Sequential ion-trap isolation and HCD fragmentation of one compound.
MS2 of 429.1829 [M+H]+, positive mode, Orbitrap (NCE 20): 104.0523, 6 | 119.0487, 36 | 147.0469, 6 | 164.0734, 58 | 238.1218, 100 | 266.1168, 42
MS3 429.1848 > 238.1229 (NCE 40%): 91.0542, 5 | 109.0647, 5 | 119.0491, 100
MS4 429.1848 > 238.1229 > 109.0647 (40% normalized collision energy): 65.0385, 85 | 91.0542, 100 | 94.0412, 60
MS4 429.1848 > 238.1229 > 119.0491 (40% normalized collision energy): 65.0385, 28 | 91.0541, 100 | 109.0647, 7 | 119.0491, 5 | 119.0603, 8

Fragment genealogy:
C23H29N2O4S+ -(C7H13NO3S)-> C16H16NO+ -(C8H9N)-> C8H7O+
{"formula": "C23H28N2O4S", "smiles": "COC(=O)C(CCSC)NC(=O)C(Cc1ccccc1)NC(=O)c1ccc(C)cc1"}
